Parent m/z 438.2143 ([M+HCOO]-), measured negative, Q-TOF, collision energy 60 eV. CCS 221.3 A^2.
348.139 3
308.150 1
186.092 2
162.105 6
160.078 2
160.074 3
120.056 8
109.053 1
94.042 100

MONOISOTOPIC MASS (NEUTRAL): 393.2165
Based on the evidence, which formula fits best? C22H27N5O2
What's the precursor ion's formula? C23H28N5O4-
What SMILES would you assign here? CC(NC(=O)C1CCN(c2cnccn2)CC1)c1ccc(N2CCCC2=O)cc1
